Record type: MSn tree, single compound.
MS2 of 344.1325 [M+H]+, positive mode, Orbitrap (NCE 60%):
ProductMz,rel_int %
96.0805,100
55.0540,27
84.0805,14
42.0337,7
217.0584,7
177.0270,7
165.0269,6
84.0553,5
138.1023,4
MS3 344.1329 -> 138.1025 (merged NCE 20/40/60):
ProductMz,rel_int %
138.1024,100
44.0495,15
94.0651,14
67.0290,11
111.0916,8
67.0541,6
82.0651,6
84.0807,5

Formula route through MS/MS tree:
C14H17F3N5O2+ -(C7H5F3N2O2)-> C7H12N3+
Molecular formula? C14H16F3N5O2
Canonical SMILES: Cc1nc(CN2CCC(Oc3nccc(C(F)(F)F)n3)CC2)no1
